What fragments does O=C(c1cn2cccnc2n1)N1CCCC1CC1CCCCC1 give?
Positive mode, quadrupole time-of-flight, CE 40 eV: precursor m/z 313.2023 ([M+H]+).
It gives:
abundant (above 30% of base peak) | 146.0354 [C7H4N3O+]
less abundant (5-30%) | 145.0512 [C7H5N4+]	163.0616 [C7H7N4O+]	175.0618 [C8H7N4O+]	313.2031 [C18H25N4O+]
low abundance (below 5%) | 81.0699 [C6H9+]	95.0861 [C7H11+]	118.0405 [C6H4N3+]
CCS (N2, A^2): 182.1
